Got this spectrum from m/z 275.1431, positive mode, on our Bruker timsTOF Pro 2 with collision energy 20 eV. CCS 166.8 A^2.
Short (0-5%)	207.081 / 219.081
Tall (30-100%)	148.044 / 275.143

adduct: [M+H]+
candidate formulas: C7H17F3N6O2 (-2.5 ppm), C12H22N2O3S (+2.6 ppm), C15H18F4 (+5.0 ppm), C13H23O4P (+8.9 ppm); 17 CHNOPSFCl formulas within 10 ppm
formula: C12H22N2O3S
fragments: 207.081 C7H15N2O3S+; 148.044 C5H10NO2S+
smiles: O=S1(=O)CCN(CC(=O)N(C)C2CC2(C)C)CC1
